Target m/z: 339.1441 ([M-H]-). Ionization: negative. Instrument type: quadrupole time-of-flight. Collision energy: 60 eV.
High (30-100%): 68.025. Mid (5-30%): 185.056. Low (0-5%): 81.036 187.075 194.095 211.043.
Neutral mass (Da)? 340.1511
Predicted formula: C16H19F3N4O
Parent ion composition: C16H18F3N4O-
MS2 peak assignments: 187.075 C10H10F3-; 68.025 C2H2N3-
Best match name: N-{2-methyl-2-[3-(trifluoromethyl)phenyl]propyl}-2-(1H-1,2,4-triazol-1-yl)propanamide
Give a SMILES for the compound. CC(C(=O)NCC(C)(C)c1cccc(C(F)(F)F)c1)n1cncn1
